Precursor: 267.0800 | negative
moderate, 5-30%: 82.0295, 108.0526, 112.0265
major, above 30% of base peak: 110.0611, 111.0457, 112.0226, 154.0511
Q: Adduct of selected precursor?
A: [M-H]-
Q: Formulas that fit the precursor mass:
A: C10H18F2N2S2 (-2.5 ppm), C12H16N2O3S (-3.3 ppm), C9H18Cl2N4O (+5.6 ppm), C7H11F3N6O2 (-8.5 ppm), C7H13F5N2O3 (+9.9 ppm); 27 CHNOPSFCl formulas within 10 ppm
Q: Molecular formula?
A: C12H16N2O3S
Q: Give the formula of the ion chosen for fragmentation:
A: C12H15N2O3S-
Q: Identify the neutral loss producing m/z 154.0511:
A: C5H7NS
Q: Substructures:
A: carboxylic acid, amide, thiazole
Q: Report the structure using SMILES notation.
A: c1(CC)ncc(C(=O)NC2CCC(C(=O)O)C2)s1
Q: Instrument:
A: Bruker timsTOF Pro 2
Q: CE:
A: 40 eV
Q: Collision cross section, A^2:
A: 166.2
